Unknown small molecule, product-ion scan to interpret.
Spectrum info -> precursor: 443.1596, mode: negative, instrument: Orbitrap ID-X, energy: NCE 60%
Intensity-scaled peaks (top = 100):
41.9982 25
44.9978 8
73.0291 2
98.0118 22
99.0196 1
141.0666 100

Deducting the [M+HCOO]- adduct from the precursor gives 443.1596 - 44.9982 = 398.1614 Da.
Mass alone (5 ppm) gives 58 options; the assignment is C19H27ClN2O5, error +1.4 ppm, RDBE 7.
With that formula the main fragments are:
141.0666 C6H9N2O2-, loss of C14H19ClO5
44.9978 CHO2-, loss of C19H27ClN2O5
41.9982 CNO-, loss of C19H28ClNO6; cyanate
Spectrum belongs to (S,S)-Valifenalate (C19H27ClN2O5); structure given as COC(=O)CC(NC(=O)C(NC(=O)OC(C)C)C(C)C)c1ccc(Cl)cc1.
What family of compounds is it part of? Peptidomimetics / Hybrid peptides
